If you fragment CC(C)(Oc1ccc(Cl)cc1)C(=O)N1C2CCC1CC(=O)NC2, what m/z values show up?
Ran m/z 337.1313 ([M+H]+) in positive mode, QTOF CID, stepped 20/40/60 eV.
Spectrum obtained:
72.081, 8.1 C4H10N+
79.055, 8.0 C6H7+
82.066, 17.0 C5H8N+
122.096, 5.0 C8H12N+
123.093, 10.9 C7H11N2+
139.088, 7.4 C7H11N2O+
139.123, 24.4 C8H15N2+
149.108, 15.9 C9H13N2+
163.124, 8.1 C10H15N2+
167.118, 60.8 C9H15N2O+
181.135, 5.5 C10H17N2O+
191.118, 25.7 C11H15N2O+
192.102, 15.5 C11H14NO2+
209.129, 100.0 C11H17N2O2+
295.117, 5.6
Collision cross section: 196.7
